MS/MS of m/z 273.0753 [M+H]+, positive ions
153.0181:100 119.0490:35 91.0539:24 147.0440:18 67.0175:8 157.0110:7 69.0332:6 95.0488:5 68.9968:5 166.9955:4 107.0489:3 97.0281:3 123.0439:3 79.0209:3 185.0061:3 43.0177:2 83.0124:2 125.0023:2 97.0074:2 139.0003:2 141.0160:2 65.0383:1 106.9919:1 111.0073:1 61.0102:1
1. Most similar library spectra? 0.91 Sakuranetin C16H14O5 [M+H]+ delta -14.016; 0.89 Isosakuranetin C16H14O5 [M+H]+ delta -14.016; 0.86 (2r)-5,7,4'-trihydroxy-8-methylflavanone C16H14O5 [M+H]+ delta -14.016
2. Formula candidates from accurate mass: C7H16N2O7S (+0.7 ppm), C9H5FN10 (-0.9 ppm), C15H12O5 (-1.7 ppm), C9H13N4O4P (+2.1 ppm), C8H15ClF2N4S (+2.3 ppm); 19 CHNOPSFCl formulas within 5 ppm
3. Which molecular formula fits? C15H12O5
4. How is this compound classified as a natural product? Shikimates and Phenylpropanoids; Flavonoids
5. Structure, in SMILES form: c1cc(O)ccc1C=CC(=O)c1c(O)cc(O)cc1O
6. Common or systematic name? naringenin chalcone
7. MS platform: Orbitrap ID-X
8. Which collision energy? NCE 60%
